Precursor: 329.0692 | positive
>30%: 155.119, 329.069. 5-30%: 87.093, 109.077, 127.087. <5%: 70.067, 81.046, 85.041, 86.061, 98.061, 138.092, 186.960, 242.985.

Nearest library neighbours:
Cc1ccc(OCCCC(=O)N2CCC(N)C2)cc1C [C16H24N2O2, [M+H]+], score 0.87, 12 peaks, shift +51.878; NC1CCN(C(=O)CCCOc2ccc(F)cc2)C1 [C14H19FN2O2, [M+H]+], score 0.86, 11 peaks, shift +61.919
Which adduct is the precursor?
[M+H]+
Which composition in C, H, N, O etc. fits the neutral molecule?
C15H12N4O3S
Which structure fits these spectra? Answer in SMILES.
COC(=O)c1ccc(C(=O)Nc2nnc(-c3cccs3)[nH]2)cc1
Instrument:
Bruker timsTOF Pro 2
Which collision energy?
stepped 20/40/60 eV
Collision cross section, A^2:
172.8
